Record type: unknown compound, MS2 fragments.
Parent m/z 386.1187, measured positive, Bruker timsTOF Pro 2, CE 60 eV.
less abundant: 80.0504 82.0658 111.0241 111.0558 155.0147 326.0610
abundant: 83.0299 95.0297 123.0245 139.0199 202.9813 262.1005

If [M+H]+ is correct, the neutral compound is 386.1187 - 1.0073 = 385.1114 Da.
133 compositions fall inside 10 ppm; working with C16H20FN3O5S (+1.7 ppm; RDBE 8).
Major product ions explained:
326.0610 C13H13FN3O4S+, loss of C3H8O
202.9813 C7H4FO4S+, loss of C9H17N3O
139.0199 C7H4FO2+, loss of C9H17N3O3S
123.0245 C7H4FO+, loss of C9H17N3O4S
111.0558 C5H7N2O+, loss of C11H14FNO4S
111.0241 C6H4FO+, loss of C10H17N3O4S
95.0297 C6H4F+, loss of C10H17N3O5S
82.0658 C5H8N+, loss of C11H13FN2O5S
Possible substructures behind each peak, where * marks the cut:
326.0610 *C(=O)c1ccc(S(=O)(=O)N2CCC3C(C2)NC(=O)N3*)c(F)c1
202.9813 *S(=O)(=O)c1ccc(C(=O)O)cc1F
139.0199 *c1ccc(C(=O)O)cc1F
123.0245 *C(=O)c1ccc(*)c(F)c1
Correct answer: CC(C)N1C(=O)NC2CN(S(=O)(=O)c3ccc(C(=O)O)cc3F)CCC21 with formula C16H20FN3O5S
